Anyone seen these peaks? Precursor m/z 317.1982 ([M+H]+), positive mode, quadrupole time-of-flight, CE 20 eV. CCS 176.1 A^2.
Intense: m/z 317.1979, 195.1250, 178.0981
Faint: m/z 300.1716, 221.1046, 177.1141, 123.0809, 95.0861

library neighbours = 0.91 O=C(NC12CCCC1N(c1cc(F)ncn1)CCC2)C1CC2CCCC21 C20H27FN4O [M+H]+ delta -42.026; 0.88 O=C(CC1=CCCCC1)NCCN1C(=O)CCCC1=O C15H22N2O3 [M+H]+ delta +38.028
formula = C17H24N4O2
precursor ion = C17H25N4O2+
fragments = 300.1716 C17H22N3O2+, 221.1046 C10H13N4O2+, 195.1250 C9H15N4O+, 178.0981 C9H12N3O+, 177.1141 C9H13N4+
neutral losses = H3N (ammonia) to 300.1716
rdbe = 8
smiles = NC(=O)c1cn[nH]c1C1CCCCN1C(=O)CC1=CCCCC1
name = 5-{1-[2-(cyclohex-1-en-1-yl)acetyl]piperidin-2-yl}-1H-pyrazole-4-carboxamide
